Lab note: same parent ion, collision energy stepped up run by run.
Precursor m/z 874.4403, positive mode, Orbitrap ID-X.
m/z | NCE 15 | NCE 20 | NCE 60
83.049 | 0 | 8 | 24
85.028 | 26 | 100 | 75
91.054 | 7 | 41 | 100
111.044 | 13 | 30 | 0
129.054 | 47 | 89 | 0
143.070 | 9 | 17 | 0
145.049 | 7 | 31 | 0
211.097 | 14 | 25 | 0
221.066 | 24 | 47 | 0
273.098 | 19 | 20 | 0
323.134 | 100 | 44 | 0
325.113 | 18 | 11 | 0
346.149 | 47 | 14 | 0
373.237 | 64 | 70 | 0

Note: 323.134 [C13H23O9+] is the top peak at low CE, replaced by 91.054 [C7H7+] once the energy is high.
Ion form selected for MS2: [M+NH4]+. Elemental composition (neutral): C42H64O18. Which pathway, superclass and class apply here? Terpenoids / Steroids. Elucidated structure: C=C1C(C2=CC(=O)OC2)CCC2(O)C1CC1C2CCC2CC(OC3OC(C)C(OC4OC(COC5OC(CO)C(O)C(O)C5O)C(O)C(O)C4O)C(OC)C3O)CCC21C. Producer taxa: Thevetia peruviana, Thevetia neriifolia.
